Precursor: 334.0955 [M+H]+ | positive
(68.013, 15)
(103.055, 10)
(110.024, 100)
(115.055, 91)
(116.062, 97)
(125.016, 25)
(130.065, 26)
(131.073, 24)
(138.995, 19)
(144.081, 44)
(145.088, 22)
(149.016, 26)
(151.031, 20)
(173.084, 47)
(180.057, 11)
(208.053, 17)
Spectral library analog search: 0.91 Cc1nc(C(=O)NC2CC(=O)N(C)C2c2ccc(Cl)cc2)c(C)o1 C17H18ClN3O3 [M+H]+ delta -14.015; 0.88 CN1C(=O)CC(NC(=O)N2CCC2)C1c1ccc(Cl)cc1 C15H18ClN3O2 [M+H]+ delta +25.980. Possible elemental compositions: C16H16ClN3O3 (+0.6 ppm), C11H13F2N5O5 (-0.8 ppm), C8H14F3N5O6 (-4.2 ppm), C11H25Cl2N3S2 (+4.6 ppm), C9H12F5N5O3 (+6.6 ppm); 71 CHNOPSFCl formulas within 10 ppm. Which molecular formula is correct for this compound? C16H16ClN3O3. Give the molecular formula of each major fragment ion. 149.016 C9H6Cl+, 144.081 C10H10N+, 131.073 C9H9N+, 130.065 C9H8N+, 125.016 C7H6Cl+, 116.062 C9H8+, 115.055 C9H7+, 110.024 C5H4NO2+. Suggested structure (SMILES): Cc1ocnc1C(=O)NC1CC(=O)N(C)C1c1ccc(Cl)cc1. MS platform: Bruker timsTOF Pro 2. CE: 60 eV. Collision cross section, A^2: 180.9.
